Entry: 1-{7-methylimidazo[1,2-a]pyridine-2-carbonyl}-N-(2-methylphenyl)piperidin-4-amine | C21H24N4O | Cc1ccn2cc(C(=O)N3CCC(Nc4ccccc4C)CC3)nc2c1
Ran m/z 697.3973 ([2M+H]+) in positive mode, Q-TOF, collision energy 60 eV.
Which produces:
strong (30-100%): 159.057 [C9H7N2O+],242.128 [C14H16N3O+] | medium (5-30%): 188.083 [C10H10N3O+],266.127 | weak (0-5%): 230.126
